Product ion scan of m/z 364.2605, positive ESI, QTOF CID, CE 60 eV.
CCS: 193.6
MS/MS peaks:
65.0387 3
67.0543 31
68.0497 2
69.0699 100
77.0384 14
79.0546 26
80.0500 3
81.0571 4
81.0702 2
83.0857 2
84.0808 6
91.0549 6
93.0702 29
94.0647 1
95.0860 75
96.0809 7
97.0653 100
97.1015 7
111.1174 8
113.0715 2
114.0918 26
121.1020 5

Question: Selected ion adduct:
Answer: [M+H]+
Question: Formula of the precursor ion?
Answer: C20H34N3O3+
Question: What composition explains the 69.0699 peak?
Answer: C5H9+
Question: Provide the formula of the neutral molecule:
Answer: C20H33N3O3
Question: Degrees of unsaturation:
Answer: 6
Question: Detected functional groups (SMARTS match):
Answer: amide
Question: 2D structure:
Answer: o1nc(C(C)C)nc1C(NC(=O)CC1CCCC(C)C1)C1CCOCC1
